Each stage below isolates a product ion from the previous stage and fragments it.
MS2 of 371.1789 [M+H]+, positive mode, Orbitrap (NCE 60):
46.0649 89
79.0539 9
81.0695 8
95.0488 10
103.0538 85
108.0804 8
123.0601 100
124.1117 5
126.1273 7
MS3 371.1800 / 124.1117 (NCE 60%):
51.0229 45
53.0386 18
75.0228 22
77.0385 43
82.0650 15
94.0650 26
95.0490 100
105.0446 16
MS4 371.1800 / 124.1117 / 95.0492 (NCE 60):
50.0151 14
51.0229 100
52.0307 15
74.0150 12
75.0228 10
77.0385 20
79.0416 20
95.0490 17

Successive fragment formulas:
C18H28FN2O3S+, minus C10H14FNO3S gives C8H14N+
Empirical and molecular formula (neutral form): C18H27FN2O3S. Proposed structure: CN(C)C1CCC2C(C1)OCCN2S(=O)(=O)CCc1ccc(F)cc1.
